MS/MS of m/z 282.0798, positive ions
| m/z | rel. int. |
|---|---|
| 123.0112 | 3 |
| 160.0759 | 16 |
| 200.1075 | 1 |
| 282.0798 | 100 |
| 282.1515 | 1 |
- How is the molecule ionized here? [M]+
- Which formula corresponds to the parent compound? C13H16NO4S+
- Assign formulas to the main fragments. 160.0759 C10H10NO+, 123.0112 C3H7O3S+
- Which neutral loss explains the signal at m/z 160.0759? C3H6O3S
- Please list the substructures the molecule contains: methoxy, sulfonic acid, benzene ring, pyridine
- Compound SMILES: c1cc2cc(OC)ccc2[n+](CCCS(=O)(=O)O)c1
- MS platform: Orbitrap ID-X
- Energy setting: NCE 20%
